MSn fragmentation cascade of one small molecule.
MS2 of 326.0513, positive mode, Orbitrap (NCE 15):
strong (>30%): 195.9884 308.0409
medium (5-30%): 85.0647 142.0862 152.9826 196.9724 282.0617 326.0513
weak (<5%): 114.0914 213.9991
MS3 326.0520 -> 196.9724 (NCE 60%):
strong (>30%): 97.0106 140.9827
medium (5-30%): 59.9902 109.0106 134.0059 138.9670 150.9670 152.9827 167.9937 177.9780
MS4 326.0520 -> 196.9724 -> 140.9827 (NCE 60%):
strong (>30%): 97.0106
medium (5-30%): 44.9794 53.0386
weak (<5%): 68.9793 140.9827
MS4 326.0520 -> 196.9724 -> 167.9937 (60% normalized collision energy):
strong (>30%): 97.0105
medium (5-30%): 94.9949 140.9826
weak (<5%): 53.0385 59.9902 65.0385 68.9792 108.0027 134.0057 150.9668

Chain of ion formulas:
C14H16NO4S2+ -(C6H11NO2)-> C8H5O2S2+ -(C2O2)-> C6H5S2+
Which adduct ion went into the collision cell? [M+H]+
Formula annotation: C14H15NO4S2
Molecular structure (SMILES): O=C(O)c1sc2ccsc2c1CNC(=O)C1CCCCO1
